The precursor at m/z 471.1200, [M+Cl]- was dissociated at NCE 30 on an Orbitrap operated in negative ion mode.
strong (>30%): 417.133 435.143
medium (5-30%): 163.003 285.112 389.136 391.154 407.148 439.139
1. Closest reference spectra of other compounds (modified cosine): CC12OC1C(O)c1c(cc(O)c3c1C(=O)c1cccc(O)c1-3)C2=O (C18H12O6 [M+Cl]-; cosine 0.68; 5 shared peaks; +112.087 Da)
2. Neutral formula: C25H24O7
3. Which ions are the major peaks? 435.143 C25H23O7-; 417.133 C25H21O6-; 407.148 C24H23O6-; 391.154 C24H23O5-; 389.136 C24H21O5-; 285.112 C17H17O4-; 163.003 C8H3O4-
4. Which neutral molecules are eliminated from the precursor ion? ClH (hydrogen chloride) to 435.143
5. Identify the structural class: Isoflavans
6. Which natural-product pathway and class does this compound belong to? Shikimates and Phenylpropanoids / Isoflavonoids
7. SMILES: CC(C)=CCc1c2c(c(O)c3c1OC1Oc4cc(O)ccc4C1(O)C3=O)C=CC(C)(C)O2
8. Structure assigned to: Erysenegalensein J
